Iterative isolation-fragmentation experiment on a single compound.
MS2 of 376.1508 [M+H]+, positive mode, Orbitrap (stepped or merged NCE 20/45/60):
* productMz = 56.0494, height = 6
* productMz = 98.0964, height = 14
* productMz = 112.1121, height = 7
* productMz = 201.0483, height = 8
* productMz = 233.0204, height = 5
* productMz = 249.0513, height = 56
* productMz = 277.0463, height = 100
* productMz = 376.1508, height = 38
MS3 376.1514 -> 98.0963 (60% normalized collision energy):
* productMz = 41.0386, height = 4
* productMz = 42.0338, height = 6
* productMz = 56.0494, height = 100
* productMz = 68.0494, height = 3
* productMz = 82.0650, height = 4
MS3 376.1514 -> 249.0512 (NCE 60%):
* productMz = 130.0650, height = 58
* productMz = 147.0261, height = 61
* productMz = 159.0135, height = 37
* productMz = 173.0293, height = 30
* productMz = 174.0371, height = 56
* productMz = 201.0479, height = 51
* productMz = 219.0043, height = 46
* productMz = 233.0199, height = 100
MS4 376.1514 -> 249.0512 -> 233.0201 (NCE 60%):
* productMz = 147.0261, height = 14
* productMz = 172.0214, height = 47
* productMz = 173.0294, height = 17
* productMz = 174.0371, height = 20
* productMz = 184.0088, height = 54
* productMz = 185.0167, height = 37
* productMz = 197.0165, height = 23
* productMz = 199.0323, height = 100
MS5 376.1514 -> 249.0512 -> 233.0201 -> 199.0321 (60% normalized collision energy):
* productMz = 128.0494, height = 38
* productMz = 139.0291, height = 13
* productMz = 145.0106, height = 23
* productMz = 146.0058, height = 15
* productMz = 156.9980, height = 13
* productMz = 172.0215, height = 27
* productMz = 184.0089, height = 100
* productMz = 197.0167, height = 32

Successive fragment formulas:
C19H26N3OS2+ -(C13H14N2OS2)-> C6H12N+
C19H26N3OS2+ -(C7H13NO)-> C12H13N2S2+ -(CH4)-> C11H9N2S2+ -(H2S)-> C11H7N2S+
What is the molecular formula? C19H25N3OS2
Enter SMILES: n1cnc2sc3c(c2c1SCC(=O)N1CCC(C)CC1)CCC(C)C3
